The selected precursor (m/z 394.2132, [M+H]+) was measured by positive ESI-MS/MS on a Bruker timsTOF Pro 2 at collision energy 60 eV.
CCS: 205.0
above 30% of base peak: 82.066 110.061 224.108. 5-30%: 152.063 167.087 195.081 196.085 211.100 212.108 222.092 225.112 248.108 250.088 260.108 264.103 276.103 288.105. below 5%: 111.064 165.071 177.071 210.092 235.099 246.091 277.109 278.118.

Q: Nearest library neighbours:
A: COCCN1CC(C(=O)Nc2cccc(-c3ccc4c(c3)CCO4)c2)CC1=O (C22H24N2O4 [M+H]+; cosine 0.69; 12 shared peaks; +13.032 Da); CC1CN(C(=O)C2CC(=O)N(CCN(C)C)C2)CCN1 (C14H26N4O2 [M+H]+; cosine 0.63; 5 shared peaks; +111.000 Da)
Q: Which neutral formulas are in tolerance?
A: C23H27N3O3 (+1.7 ppm), C12H29F2N5O7 (+6.2 ppm), C18H25F2N7O (-7.5 ppm), C19H23N9O (+8.6 ppm); 62 CHNOPSFCl formulas within 10 ppm
Q: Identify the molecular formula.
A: C23H27N3O3
Q: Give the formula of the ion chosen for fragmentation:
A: C23H28N3O3+
Q: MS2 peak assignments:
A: 288.105 C19H14NO2+; 264.103 C17H14NO2+; 260.108 C18H14NO+; 224.108 C15H14NO+; 195.081 C14H11O+; 167.087 C13H11+; 110.061 C6H8NO+; 82.066 C5H8N+
Q: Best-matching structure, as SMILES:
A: CN(C)CCN1CC(C(=O)Nc2cccc(-c3ccc4c(c3)CCO4)c2)CC1=O
